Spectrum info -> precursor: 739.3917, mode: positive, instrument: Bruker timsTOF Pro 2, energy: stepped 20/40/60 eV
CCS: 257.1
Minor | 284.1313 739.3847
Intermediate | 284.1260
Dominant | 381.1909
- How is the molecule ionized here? [2M+Na]+
- Molecule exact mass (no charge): 358.2005
- Looking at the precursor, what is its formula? C38H52N8NaO6+
- Major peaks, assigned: 381.1909 C19H26N4NaO3+, 284.1260 C15H19NNaO3+
- What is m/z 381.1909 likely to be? C19H26N4NaO3+
- what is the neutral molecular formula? C19H26N4O3
- Name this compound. 1-{3-hydroxy-3-[(4-methyl-4H-1,2,4-triazol-3-yl)methyl]piperidin-1-yl}-2-(2-methoxy-5-methylphenyl)ethan-1-one
- Proposed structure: COc1ccc(C)cc1CC(=O)N1CCCC(O)(Cc2nncn2C)C1
